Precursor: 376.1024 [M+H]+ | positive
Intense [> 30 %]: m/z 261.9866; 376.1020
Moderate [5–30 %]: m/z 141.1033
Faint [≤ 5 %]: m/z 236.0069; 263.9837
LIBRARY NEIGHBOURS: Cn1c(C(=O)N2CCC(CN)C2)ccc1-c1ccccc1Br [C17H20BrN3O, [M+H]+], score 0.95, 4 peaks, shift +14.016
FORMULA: C18H22BrN3O
FRAGMENTS: 261.9866 C12H9BrNO+, 141.1033 C7H13N2O+
SMILES: CNCC1CCN(C(=O)c2ccc(-c3ccccc3Br)n2C)C1
INSTRUMENT: Bruker timsTOF Pro 2
COLLISION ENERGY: 20 eV
CCS: 182.7
